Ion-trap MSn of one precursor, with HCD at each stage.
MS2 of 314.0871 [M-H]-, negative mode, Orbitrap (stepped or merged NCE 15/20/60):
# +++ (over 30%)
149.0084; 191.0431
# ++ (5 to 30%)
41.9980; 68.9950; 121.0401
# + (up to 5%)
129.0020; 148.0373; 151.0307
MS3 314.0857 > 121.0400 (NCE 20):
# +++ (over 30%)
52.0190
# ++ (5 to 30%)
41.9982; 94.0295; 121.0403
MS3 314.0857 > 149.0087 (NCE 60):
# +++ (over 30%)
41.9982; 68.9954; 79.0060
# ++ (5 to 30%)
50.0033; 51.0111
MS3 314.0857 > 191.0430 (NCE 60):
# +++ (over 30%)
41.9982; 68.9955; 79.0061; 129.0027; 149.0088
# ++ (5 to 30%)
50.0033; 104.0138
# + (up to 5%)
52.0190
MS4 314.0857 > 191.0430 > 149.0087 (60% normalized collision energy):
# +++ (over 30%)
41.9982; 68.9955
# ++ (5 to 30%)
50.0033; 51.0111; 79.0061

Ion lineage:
C12H11F3N5O2- -(C6H6F3N3O)-> C6H5N2O-
FORMULA: C12H12F3N5O2
SMILES: N(C(=O)C(C)n1nc(C(F)(F)F)ccc1=O)c1cnn(C)c1
